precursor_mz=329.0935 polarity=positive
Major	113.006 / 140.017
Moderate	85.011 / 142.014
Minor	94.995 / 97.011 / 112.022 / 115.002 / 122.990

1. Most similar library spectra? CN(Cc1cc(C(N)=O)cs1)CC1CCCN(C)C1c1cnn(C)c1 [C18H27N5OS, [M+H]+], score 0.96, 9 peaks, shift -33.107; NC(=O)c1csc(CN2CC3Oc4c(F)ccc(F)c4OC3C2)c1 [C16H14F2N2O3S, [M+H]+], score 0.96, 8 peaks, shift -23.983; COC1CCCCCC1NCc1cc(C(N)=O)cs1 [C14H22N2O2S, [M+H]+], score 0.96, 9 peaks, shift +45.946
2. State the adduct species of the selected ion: [M+H]+
3. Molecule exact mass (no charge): 328.0857
4. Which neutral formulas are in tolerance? C15H15F3N2OS (+1.5 ppm), C13H12N8OS (+2.3 ppm), C15H13ClN6O (+7.0 ppm); 82 CHNOPSFCl formulas within 10 ppm
5. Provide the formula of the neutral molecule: C15H15F3N2OS
6. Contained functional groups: amide, tertiary amine, benzene ring, thiophene, trifluoromethyl
7. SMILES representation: C(c1ccc(C(F)(F)F)cc1)N(C)Cc1cc(C(N)=O)cs1
8. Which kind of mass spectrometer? Bruker timsTOF Pro 2
9. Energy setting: 40 eV
10. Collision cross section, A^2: 177.6
